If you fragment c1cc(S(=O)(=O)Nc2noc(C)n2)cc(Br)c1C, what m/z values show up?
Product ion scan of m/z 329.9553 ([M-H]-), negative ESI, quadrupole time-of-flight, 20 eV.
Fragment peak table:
{"data": [[329.957, 17, "C10H9BrN3O3S-"], [272.932, 2], [232.928, 100, "C7H6BrO2S-"], [142.881, 14], [78.919, 14, "Br-"]]}
CCS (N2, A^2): 162.5
